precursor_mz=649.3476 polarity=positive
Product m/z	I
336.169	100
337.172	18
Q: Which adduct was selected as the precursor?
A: [2M+Na]+
Q: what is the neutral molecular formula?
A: C18H23N3O2
Q: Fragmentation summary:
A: 336.169 C18H23N3NaO2+
Q: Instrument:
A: Bruker timsTOF Pro 2
Q: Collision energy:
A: 60 eV
Q: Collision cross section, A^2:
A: 256.7
